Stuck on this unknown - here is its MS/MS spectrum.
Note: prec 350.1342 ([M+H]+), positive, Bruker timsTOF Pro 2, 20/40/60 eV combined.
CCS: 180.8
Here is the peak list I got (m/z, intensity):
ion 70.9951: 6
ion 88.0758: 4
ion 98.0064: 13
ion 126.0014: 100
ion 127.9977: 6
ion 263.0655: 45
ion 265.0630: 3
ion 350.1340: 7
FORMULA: C17H20FN3O2S
SMILES: C(CNC(=O)c1scnc1C)(c1ccc(F)cc1)N1CCOCC1
